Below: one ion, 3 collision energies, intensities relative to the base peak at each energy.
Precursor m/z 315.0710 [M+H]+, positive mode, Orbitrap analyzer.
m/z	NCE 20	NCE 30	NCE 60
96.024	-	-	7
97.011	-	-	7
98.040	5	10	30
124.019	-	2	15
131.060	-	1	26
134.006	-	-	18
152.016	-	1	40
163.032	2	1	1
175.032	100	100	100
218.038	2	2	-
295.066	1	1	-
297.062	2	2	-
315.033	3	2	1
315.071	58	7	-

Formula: C15H11FN4OS
Smiles: O=C(NCc1nccnc1-c1cccs1)c1ccncc1F
